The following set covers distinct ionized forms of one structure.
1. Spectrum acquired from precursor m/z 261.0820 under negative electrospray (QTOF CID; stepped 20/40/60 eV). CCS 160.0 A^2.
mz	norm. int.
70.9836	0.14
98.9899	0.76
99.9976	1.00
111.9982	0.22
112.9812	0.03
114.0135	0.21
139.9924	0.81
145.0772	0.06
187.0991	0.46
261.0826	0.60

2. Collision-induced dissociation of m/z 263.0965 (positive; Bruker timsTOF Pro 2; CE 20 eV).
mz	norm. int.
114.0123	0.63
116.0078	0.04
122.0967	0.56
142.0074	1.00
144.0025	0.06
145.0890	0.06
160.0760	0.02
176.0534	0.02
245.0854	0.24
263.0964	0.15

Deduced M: 262.0893 from 261.0820 as [M-H]-, 262.0892 from 263.0965 as [M+H]+.
Q: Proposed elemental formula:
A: C12H14N4OS
Q: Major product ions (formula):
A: from the [M+H]+ precursor, 245.0854 C12H13N4S+; 145.0890 C10H11N+; 142.0074 C4H4N3OS+; 122.0967 C8H12N+; 114.0123 C3H4N3S+
Q: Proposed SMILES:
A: c1cc(C)c(NC(=O)CSc2nnc[nH]2)cc1C
